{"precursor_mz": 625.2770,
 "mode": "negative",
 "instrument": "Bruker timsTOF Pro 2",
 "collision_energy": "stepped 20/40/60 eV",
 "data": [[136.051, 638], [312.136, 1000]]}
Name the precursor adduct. [2M-H]-. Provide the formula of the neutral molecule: C17H19N3O3. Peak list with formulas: 312.136 C17H18N3O3-; 136.051 C6H6N3O-. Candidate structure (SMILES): CCC(CNC(=O)c1cnnc(C)c1)(C(=O)O)c1ccccc1.
